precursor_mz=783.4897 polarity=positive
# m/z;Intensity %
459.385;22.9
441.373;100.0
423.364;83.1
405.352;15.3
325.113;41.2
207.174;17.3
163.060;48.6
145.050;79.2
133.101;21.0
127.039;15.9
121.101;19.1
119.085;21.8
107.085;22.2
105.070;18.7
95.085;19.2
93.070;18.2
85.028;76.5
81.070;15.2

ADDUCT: [M+H-H2O]+
NEUTRAL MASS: 800.4922
FORMULA: C42H72O14
PRECURSOR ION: C42H71O13+
GROUPS: alcohol, glycoside, steroid-type tetracycle
NAME: Mogroside II-A
SMILES: CC(CCC(OC1OC(CO)C(O)C(O)C1OC1OC(CO)C(O)C(O)C1O)C(C)(C)O)C1CCC2(C)C3CC=C4C(CCC(O)C4(C)C)C3(C)C(O)CC12C
INSTRUMENT: Orbitrap ID-X
COLLISION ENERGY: NCE 15/20/60 merged
